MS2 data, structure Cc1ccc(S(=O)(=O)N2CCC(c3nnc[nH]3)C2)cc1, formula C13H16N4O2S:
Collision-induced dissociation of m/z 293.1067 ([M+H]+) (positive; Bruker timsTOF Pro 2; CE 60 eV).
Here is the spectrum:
68.0498   3 (C4H6N+), 70.0400   4 (C2H4N3+), 82.0401   3 (C3H4N3+), 83.0478   3, 91.0546   100 (C7H7+), 96.0561   38 (C4H6N3+), 108.0555   3 (C5H6N3+), 110.0591   10
Ion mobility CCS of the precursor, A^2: 167.4
